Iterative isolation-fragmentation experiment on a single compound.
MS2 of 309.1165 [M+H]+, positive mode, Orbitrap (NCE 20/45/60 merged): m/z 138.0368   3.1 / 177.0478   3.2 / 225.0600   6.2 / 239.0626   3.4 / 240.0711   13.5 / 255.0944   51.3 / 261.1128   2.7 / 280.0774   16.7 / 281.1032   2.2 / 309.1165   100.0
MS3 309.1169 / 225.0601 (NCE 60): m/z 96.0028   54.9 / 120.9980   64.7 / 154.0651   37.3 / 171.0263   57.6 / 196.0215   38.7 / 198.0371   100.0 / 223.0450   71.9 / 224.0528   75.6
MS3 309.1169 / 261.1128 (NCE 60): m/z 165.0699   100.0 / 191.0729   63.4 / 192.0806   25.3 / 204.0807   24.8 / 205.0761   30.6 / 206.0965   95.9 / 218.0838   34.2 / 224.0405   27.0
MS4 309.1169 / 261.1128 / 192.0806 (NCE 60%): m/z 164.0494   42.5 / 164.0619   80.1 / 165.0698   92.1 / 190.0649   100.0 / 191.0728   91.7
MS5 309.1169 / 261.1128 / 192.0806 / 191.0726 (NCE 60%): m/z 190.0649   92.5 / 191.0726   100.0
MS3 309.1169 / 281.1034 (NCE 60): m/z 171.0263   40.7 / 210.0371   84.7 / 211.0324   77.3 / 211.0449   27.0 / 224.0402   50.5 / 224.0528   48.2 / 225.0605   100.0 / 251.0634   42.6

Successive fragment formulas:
C17H17N4S+, minus C3H6N3 gives C14H11NS+
C17H17N4S+, minus CH4S gives C16H13N4+
Formula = C17H16N4S
Class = Organoheterocyclic compounds / Thienodiazepines
Smiles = CCc1cc2c(s1)-n1c(C)nnc1CN=C2c1ccccc1
Name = Deschloroetizolam
